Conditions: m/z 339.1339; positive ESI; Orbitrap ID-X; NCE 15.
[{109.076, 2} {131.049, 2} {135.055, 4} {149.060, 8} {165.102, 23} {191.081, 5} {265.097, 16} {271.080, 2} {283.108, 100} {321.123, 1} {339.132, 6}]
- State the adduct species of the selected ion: [M+H]+
- So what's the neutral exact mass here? 338.1267
- Molecular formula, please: C19H18N2O4
- Inferred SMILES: CCC(=O)Nc1ccc(NC(=O)CC2OC(=O)c3ccccc32)cc1
